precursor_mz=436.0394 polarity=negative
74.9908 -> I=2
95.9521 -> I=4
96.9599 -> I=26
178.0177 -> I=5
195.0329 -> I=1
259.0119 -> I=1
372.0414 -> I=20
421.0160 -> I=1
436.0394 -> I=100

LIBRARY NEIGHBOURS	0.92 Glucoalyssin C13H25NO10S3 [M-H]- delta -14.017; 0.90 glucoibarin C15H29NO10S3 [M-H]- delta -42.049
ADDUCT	[M-H]-
NEUTRAL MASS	437.0484
FORMULA	C12H23NO10S3
FRAGMENTS	372.0414 C11H18NO9S2-, 178.0177 C5H8NO4S-, 96.9599 HO4S-, 95.9521 O4S-
DIAGNOSTIC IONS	96.9599 = hydrogen sulfate
RDBE	2
CLASS	Organic oxygen compounds > Organooxygen compounds > Carbohydrates and carbohydrate conjugates
NP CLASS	Amino acids and Peptides; Amino acid glycosides; Glucosinolates
GROUPS	alcohol, thioether
NAME	Glucoraphanin
SMILES	C[S+]([O-])CCCCC(=NOS(=O)(=O)O)SC1OC(CO)C(O)C(O)C1O
REPORTED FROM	Brassica oleracea, Brassica rapa, Raphanus sativus, Lepidium draba, among others
INSTRUMENT	Orbitrap ID-X
COLLISION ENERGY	NCE 20%
